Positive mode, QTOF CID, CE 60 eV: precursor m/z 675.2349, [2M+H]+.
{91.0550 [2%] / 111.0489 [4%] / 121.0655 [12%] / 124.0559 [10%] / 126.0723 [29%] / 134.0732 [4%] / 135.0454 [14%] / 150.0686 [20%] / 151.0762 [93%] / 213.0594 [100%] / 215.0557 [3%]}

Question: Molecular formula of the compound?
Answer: C17H20FNO3S
Question: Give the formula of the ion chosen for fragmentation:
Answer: C34H41F2N2O6S2+
Question: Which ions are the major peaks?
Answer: 134.0732 C9H10O+, 124.0559 C7H7FN+
Question: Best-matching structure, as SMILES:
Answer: c1cc(C)c(F)cc1NC(C)c1ccc(S(C)(=O)=O)c(OC)c1
Question: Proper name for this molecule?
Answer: 3-fluoro-N-[1-(4-methanesulfonyl-3-methoxyphenyl)ethyl]-4-methylaniline
